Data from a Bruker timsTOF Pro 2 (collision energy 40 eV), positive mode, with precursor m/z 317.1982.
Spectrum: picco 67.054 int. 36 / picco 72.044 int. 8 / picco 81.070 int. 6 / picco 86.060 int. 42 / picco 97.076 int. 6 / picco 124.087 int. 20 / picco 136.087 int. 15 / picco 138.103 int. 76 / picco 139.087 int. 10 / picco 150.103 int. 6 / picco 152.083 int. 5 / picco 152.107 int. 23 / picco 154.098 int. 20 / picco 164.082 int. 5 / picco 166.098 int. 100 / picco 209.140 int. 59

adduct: [M+H]+
candidate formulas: C17H24N4O2 (+3.2 ppm), C11H26F2N4O4 (-4.1 ppm), C12H25ClN8 (+5.9 ppm), C22H24N2 (-9.6 ppm); 19 CHNOPSFCl formulas within 10 ppm
formula: C17H24N4O2
precursor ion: C17H25N4O2+
fragments: 209.140 C10H17N4O+; 166.098 C8H12N3O+; 138.103 C7H12N3+; 86.060 C4H8NO+; 67.054 C5H7+
groups: amide; morpholine; pyrimidine
smiles: CN(C)c1nccc(C2CN(C(=O)CC3C=CCC3)CCO2)n1
